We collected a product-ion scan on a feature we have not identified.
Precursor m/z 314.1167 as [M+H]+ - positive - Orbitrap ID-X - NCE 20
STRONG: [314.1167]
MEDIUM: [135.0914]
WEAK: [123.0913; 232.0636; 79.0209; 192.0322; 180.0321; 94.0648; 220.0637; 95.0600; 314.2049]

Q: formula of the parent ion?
C16H17ClN5+
Give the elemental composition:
C16H16ClN5
What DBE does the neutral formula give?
11
Substructures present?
aniline nitrogen; benzene ring; imidazole; pyrimidine; aryl chloride
Deduced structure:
Cc1nccn1CC1CN(c2ncnc3ccc(Cl)cc23)C1
